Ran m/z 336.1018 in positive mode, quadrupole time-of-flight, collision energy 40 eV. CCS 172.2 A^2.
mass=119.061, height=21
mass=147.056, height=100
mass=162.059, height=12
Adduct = [M+H]+
Candidate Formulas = C23H13NO2 (-0.3 ppm), C14H15FN5O2P (-0.6 ppm), C15H17N3O4S (+1.6 ppm); 75 CHNOPSFCl formulas within 10 ppm
Formula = C15H17N3O4S
Fragments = 162.059 C6H12NO2S+; 147.056 C8H7N2O+; 119.061 C7H7N2+
Rdbe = 9
Groups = amide, sulfone, benzene ring, pyrrolidine, imidazole
Smiles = c1ccc2[nH]c(=O)n(CC(=O)N3CC4CCS(=O)(=O)C4C3)c2c1
